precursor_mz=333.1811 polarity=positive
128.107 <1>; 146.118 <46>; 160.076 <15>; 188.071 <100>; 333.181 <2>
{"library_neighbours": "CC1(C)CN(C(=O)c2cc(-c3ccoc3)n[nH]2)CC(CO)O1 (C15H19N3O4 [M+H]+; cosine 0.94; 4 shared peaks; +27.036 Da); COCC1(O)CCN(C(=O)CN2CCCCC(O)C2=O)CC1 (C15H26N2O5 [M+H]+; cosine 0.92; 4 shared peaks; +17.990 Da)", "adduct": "[M+H]+", "candidate_formulas": "C18H24N2O4 (+0.7 ppm), C11H24N8O2S (-1.4 ppm), C12H25N6O3P (+3.8 ppm); 19 CHNOPSFCl formulas within 5 ppm", "formula": "C18H24N2O4", "fragments": "188.071 C11H10NO2+; 160.076 C10H10NO+; 146.118 C7H16NO2+", "groups": "amide, lactam, alcohol, methoxy, benzene ring, piperidine", "smiles": "COCC1(O)CCN(C(=O)CN2C(=O)CCc3ccccc32)CC1", "instrument": "Orbitrap ID-X", "collision_energy": "15% (normalized)"}
